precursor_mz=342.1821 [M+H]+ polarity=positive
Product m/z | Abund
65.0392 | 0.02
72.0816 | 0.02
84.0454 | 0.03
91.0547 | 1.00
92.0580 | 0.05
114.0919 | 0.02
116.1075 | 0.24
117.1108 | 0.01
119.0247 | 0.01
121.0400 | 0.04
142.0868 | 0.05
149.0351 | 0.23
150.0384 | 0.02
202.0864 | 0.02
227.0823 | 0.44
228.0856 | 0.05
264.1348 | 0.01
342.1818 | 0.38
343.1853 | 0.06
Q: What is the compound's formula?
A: C19H23N3O3
Q: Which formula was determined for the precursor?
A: C19H24N3O3+
Q: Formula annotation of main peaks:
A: 227.0823 C13H11N2O2+, 149.0351 C7H5N2O2+, 142.0868 C7H12NO2+, 116.1075 C6H14NO+, 91.0547 C7H7+
Q: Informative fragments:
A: 91.0547 = benzyl/tropylium
Q: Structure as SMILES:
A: CC1CN(C(=O)Nc2ccnc(OCc3ccccc3)c2)CCCO1
Q: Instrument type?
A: Bruker timsTOF Pro 2
Q: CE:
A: 20/40/60 eV combined
Q: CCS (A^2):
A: 186.2
